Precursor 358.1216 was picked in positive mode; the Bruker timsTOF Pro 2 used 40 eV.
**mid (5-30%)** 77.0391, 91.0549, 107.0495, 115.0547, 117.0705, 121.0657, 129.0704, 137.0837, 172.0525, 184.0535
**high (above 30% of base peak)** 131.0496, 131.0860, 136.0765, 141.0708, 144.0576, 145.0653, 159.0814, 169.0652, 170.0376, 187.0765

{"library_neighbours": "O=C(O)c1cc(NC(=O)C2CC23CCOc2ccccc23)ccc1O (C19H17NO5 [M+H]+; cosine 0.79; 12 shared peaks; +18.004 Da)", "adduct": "[M+H]+", "neutral_mass": "357.1132", "formula": "C20H20ClNO3", "precursor_ion": "C20H21ClNO3+", "fragments": "187.0765 C12H11O2+, 170.0376 C8H9ClNO+, 159.0814 C11H11O+", "rdbe": "11", "smiles": "COc1cc(Cl)c(NC(=O)C2CC23CCOc2ccccc23)cc1C"}
